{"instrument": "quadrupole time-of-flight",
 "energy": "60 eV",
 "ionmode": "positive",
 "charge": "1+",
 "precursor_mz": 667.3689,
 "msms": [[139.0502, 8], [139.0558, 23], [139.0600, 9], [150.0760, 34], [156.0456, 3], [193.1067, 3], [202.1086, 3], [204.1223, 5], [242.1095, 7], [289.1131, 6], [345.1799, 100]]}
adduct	[2M+Na]+
neutral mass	322.1893
precursor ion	C34H52N4NaO8+
formula	C17H26N2O4
rdbe	6
groups	amide, methoxy, pyridine, morpholine
smiles	CCC(C)Oc1cc(C(=O)N2CCOCC2CCOC)ccn1
